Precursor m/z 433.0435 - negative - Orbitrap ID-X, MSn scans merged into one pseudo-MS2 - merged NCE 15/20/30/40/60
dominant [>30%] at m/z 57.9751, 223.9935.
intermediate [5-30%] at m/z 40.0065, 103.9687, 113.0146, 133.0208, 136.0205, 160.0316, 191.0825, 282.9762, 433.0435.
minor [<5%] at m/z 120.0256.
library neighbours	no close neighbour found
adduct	[M-H]-
formula	C18H15FN4O4S2
fragments	282.9762 C9H4FN4O2S2-, 120.0256 C7H3FN-
smiles	COc1ccc(CN(c2ncns2)S(=O)(=O)c2ccc(F)c(C#N)c2)c(OC)c1
